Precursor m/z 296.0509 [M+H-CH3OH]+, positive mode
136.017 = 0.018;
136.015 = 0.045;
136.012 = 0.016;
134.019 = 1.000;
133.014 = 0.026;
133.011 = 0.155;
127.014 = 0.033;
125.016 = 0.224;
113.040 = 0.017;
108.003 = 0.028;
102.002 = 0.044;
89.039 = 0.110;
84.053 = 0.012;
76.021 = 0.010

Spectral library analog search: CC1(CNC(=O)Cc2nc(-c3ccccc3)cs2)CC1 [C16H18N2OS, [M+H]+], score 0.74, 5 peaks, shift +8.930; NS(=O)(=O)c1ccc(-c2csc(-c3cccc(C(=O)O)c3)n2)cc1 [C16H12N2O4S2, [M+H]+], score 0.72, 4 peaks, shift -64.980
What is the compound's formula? C15H18ClNO3S
What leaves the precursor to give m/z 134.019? C6H9ClNO2
Q: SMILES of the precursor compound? COC(=O)CCC(=O)N1CCSCC1c1ccc(Cl)cc1
Instrument: Bruker timsTOF Pro 2
CE: 60 eV
Collision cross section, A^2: 166.7
